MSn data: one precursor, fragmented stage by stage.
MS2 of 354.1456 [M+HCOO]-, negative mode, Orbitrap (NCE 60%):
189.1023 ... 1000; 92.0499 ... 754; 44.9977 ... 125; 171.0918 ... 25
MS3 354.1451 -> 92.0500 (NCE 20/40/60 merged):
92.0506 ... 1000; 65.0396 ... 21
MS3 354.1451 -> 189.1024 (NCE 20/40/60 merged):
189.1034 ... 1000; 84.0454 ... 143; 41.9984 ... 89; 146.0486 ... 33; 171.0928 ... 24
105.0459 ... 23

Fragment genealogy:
C19H20N3O4- -(C13H14N2O4)-> C6H6N-
C19H20N3O4- -(C8H7NO3)-> C11H13N2O-
Which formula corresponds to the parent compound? C18H19N3O2. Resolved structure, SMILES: Cc1ccc(NC(=O)Nc2ccccc2)cc1N1CCCC1=O.
